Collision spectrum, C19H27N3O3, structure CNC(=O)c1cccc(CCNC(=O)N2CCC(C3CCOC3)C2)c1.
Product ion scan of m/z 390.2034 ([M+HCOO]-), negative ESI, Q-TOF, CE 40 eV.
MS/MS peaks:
128.051 5 [C9H6N-]
146.058 16
146.063 29 [C9H8NO-]
148.076 92 [C9H10NO-]
159.092 5
174.055 100 [C10H8NO2-]
174.062 22
185.070 6
203.082 54
203.086 12
219.022 6
